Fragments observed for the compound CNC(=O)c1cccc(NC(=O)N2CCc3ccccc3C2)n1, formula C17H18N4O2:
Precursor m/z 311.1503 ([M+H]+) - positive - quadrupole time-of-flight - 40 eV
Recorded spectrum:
peak_mz               relative abundance %  Annotation
91.029                7                     C5H3N2+
105.071               6                     C8H9+
115.055               12                    C9H7+
117.070               16                    C9H9+
119.025               68                    C6H3N2O+
133.040               5                     C7H5N2O+
134.097               17                    C9H12N+
137.035               3
140.050               3                     C10H6N+
142.066               68                    C10H8N+
147.020               22                    C7H3N2O2+
160.051               100                   C8H6N3O+
160.076               26                    C10H10NO+
178.062               17                    C8H8N3O2+
Ion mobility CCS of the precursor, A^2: 178.3
